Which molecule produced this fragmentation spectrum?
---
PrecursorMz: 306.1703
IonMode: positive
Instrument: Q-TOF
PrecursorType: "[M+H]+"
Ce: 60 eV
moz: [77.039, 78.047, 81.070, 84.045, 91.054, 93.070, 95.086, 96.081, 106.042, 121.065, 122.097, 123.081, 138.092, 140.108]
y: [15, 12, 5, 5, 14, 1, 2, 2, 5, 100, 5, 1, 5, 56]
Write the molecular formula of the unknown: C17H23NO4
Tentative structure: C(C(=O)N1CCCCC1CCC(=O)O)c1ccc(OC)cc1
Compound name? 3-{1-[2-(4-methoxyphenyl)acetyl]piperidin-2-yl}propanoic acid
